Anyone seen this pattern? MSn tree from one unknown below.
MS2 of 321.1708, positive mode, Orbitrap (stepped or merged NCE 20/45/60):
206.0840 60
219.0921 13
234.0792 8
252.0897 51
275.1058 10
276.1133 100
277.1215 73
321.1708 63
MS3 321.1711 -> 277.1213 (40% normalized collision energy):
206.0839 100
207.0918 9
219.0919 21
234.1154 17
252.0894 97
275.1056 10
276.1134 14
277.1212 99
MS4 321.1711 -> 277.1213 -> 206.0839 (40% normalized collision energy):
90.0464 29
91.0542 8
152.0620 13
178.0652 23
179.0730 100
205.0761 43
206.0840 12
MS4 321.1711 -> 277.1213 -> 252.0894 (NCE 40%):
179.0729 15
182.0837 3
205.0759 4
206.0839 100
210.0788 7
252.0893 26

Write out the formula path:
C19H21N4O+ -(C2H6N)-> C17H15N3O+ -(C3H5NO)-> C14H10N2+
1. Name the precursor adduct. [M+H]+
2. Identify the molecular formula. C19H20N4O
3. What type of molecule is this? Organoheterocyclic compounds > Benzimidazoles > Phenylbenzimidazoles
4. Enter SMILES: c1cc(-c2nc3cccc4c3n2CCNC4=O)ccc1CN(C)C
